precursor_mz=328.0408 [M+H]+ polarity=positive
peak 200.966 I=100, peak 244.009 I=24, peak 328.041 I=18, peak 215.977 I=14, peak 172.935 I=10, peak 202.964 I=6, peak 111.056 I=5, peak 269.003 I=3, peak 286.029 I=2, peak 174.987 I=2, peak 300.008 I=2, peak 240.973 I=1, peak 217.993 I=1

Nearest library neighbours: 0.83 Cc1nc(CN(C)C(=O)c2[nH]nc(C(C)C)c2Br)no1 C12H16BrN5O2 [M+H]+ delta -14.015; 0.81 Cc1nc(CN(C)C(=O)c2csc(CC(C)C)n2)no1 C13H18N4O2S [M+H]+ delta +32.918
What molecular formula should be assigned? C11H14BrN5O2
Top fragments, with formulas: 244.009 C8H11BrN3O+, 215.977 C6H7BrN3O+, 200.966 C6H6BrN2O+, 172.935 C4H2BrN2O+, 111.056 C5H7N2O+
Annotation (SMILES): N(C(=O)c1c(Br)cnn1CC)C(C)c1noc(C)n1
Instrument: Bruker timsTOF Pro 2
CE: 20 eV
CCS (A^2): 167.4
